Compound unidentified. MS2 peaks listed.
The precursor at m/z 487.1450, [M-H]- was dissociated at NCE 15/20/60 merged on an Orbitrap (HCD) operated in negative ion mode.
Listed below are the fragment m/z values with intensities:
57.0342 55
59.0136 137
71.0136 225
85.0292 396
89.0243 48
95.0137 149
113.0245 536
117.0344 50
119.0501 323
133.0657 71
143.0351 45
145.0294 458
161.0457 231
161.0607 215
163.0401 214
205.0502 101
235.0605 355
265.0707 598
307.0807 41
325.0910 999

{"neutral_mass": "488.1530", "precursor_ion": "C21H27O13-", "fragments": "325.0910 C15H17O8-, 265.0707 C13H13O6-, 113.0245 C5H5O3-", "neutral_losses": "C6H10O5 (an anhydrohexose) to 325.0910", "diagnostic_ions": "163.0401 = coumarate, 113.0245 = hexuronic-acid or hexose ring fragment", "formula": "C21H28O13", "rdbe": "8", "class": "Phenylpropanoids and polyketides > Cinnamic acids and derivatives > Hydroxycinnamic acids and derivatives", "groups": "ester; phenol; alcohol; glycoside; benzene ring", "smiles": "O=C(C=Cc1ccc(O)cc1)OCC1OC(O)C(OC2OC(CO)C(O)C(O)C2O)C(O)C1O"}
